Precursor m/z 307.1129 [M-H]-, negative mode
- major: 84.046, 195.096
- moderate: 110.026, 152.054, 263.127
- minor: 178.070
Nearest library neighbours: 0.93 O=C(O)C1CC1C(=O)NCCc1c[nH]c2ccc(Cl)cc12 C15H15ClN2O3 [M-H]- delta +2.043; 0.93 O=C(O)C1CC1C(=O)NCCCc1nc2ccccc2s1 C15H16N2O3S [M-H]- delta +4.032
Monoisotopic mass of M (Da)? 308.1195
Possible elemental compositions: C23H16O (+0.2 ppm), C15H20N2O3S (+2.3 ppm), C13H22F2N2S2 (+3.0 ppm), C7H19ClF2N6O3 (+8.6 ppm); 40 CHNOPSFCl formulas within 10 ppm
Predicted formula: C15H20N2O3S
Can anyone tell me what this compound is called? 2-{[3-(4,5,6,7-tetrahydro-1,3-benzothiazol-2-yl)propyl]carbamoyl}cyclopropane-1-carboxylic acid
What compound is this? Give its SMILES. O=C(O)C1CC1C(=O)NCCCc1nc2c(s1)CCCC2
Which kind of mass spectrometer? Bruker timsTOF Pro 2
CE: 40 eV
CCS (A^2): 178.9
